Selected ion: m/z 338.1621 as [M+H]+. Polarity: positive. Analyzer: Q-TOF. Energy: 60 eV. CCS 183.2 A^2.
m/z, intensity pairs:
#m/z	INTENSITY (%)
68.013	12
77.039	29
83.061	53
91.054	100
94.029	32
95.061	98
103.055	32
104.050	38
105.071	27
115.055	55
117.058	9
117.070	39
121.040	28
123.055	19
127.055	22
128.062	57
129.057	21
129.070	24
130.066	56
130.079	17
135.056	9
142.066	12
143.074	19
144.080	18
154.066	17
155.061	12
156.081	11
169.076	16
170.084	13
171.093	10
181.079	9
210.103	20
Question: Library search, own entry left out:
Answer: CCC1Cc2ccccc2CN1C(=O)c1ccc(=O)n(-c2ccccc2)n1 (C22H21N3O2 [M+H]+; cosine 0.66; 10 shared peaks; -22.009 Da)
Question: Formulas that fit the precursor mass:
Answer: C16H24N3O3P (-2.1 ppm), C18H19N5O2 (+2.8 ppm), C14H27NO6S (-3.2 ppm); 36 CHNOPSFCl formulas within 10 ppm
Question: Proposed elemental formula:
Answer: C18H19N5O2
Question: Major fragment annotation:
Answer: 130.066 C9H8N+, 129.070 C10H9+, 128.062 C10H8+, 105.071 C8H9+, 104.050 C7H6N+, 103.055 C8H7+, 91.054 C7H7+, 77.039 C6H5+
Question: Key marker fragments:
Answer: 77.039 = phenyl
Question: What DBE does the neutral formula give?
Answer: 12
Question: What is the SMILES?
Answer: Cc1cn2nnc(C(=O)NC3(c4ccccc4)CC3(C)C)c2c(=O)[nH]1
